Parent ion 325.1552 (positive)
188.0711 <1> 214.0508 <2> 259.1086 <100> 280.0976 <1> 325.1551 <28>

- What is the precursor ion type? [M+H-H2O]+
- Neutral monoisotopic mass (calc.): 342.1580
- Formula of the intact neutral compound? C19H22N2O4
- Top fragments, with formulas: 259.1086 C14H15N2O3+
- Give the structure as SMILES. C1=CC2CC1C(C(=O)Nc1cc(C(=O)NCC)ccc1C)C2C(=O)O
- MS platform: Bruker timsTOF Pro 2
- Collision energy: 20 eV
- Collision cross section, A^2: 180.2
